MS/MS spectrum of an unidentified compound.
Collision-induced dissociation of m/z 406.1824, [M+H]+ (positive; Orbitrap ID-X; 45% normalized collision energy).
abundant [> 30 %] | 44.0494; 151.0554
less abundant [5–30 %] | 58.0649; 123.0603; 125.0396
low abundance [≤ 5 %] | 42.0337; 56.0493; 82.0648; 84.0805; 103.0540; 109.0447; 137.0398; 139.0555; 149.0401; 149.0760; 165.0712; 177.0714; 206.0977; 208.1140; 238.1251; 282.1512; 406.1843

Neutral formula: C22H25F2NO4. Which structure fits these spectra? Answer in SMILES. OC(CNCC(O)C1CCc2cc(F)ccc2O1)C1CCc2cc(F)ccc2O1. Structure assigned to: Levonebivolol.
